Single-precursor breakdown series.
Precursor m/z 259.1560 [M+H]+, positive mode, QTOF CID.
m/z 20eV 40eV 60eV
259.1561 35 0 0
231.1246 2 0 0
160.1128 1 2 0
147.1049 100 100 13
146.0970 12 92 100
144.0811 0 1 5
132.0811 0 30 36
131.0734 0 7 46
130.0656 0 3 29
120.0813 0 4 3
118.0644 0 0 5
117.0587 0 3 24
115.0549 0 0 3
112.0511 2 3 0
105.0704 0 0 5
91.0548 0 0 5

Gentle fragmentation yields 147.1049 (C10H13N+) as the main ion, while stronger fragmentation makes 146.0970 (C10H12N+) the main ion.
1. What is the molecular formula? C14H18N4O
2. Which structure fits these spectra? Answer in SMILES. Cc1ccc2c(c1)CCCN2Cc1nn(C)c(=O)[nH]1
3. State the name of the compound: 1-methyl-3-[(6-methyl-1,2,3,4-tetrahydroquinolin-1-yl)methyl]-4,5-dihydro-1H-1,2,4-triazol-5-one
